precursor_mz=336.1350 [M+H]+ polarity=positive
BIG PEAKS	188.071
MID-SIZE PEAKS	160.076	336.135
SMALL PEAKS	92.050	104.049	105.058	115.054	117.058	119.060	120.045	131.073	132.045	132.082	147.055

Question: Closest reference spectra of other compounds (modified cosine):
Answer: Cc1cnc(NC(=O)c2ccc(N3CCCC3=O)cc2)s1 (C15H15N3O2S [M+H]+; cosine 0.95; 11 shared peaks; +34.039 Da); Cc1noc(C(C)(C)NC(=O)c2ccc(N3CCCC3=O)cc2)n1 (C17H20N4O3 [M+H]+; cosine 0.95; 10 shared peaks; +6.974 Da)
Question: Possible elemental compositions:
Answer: C19H17N3O3 (+2.2 ppm), C13H19F2N3O5 (-4.6 ppm), C9H23FN3O7P (+5.8 ppm); 60 CHNOPSFCl formulas within 10 ppm
Question: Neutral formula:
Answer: C19H17N3O3
Question: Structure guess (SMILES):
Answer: O=C1CN(C(=O)c2ccc(N3CCCC3=O)cc2)c2ccccc2N1
Question: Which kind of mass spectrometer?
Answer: Bruker timsTOF Pro 2
Question: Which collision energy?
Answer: stepped 20/40/60 eV
Question: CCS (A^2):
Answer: 183.6
